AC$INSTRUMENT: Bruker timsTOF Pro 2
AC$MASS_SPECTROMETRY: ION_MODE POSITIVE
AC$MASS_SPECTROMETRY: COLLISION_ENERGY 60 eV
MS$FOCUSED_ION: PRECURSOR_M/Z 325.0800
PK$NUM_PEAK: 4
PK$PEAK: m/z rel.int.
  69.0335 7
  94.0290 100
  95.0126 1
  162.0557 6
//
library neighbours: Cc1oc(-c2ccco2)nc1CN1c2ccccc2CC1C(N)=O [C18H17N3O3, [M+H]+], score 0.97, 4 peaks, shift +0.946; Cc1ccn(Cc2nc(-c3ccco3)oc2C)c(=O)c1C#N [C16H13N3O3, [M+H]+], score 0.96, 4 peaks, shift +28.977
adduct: [M+H]+
neutral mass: 324.0722
formula: C15H11F3N2O3
fragments: 94.0290 C5H4NO+, 69.0335 C4H5O+
smiles: c1(C)oc(-c2ccco2)nc1Cn1cccc(C(F)(F)F)c1=O
name: 1-{[2-(furan-2-yl)-5-methyl-1,3-oxazol-4-yl]methyl}-3-(trifluoromethyl)-1,2-dihydropyridin-2-one
